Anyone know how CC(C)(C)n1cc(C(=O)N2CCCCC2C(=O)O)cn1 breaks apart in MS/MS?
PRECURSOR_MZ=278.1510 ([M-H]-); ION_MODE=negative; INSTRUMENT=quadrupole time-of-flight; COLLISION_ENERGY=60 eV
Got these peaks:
mass=65.9989, height=106
mass=93.0097, height=154
mass=94.0176, height=147
mass=151.0879, height=61
mass=176.0832, height=319
mass=178.0990, height=999
Ion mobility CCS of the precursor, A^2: 171.8
